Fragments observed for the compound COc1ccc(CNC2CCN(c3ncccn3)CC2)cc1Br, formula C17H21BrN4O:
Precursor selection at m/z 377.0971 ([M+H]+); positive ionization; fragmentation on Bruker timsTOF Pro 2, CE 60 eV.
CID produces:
Small, ≤ 5 % at m/z 91.055 134.072 90.047.
Medium, 5–30 % at m/z 108.056.
Large, > 30 % at m/z 198.976 77.039 105.034.
